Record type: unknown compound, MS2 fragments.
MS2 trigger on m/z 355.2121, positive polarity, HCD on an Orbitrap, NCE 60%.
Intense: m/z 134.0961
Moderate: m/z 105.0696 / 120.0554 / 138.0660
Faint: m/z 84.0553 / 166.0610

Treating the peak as [M+H]+ leaves a neutral of 355.2121 - 1.0073 = 354.2048 Da.
For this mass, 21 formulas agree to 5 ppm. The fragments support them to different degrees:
C15H27ClN8 +0.3 ppm, 89%
C20H26N4O2 -2.1 ppm, 100%
C13H23FN10O +2.2 ppm, 98%
m/z 166.0610 -> C7H8N3O2+ (from C20H26N4O2); no match within C13H23FN10O.
Final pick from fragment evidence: C20H26N4O2, at -2.1 ppm, RDBE 10.
Major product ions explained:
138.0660 C6H8N3O+, loss of C14H19NO
134.0961 C9H12N+, loss of C11H15N3O2
120.0554 C6H6N3+, loss of C14H21NO2
105.0696 C8H9+, loss of C12H18N4O2
84.0553 C3H6N3+, loss of C17H21NO2
Fragment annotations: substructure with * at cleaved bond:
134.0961 *CN(*)c1cccc(C)c1C
105.0696 *c1cccc(C)c1C
84.0553 *Nc1ccnn1*
Structure: Cc1cccc(N2CC(C(=O)Nc3ccnn3C(C)(C)C)CC2=O)c1C (C20H26N4O2).
